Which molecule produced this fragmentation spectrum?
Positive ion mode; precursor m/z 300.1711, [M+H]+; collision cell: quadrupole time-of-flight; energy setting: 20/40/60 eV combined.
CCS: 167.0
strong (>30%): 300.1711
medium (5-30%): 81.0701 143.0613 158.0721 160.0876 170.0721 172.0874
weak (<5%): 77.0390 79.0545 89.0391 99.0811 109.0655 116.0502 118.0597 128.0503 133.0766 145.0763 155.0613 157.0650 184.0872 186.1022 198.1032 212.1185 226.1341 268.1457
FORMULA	C17H21N3O2
SMILES	COC(=O)CC1CCCCN1c1ncnc2cccc(C)c12
